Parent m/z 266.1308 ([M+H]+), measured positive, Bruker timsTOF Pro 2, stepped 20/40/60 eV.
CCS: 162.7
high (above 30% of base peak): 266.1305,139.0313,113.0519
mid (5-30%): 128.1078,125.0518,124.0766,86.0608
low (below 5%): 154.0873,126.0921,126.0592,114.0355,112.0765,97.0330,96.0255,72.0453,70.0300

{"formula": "C13H16FN3O2", "groups": "urea, pyridine, morpholine, aryl fluoride", "smiles": "C1CC1C1COCCN1C(=O)Nc1ccncc1F", "name": "3-cyclopropyl-N-(3-fluoropyridin-4-yl)morpholine-4-carboxamide"}
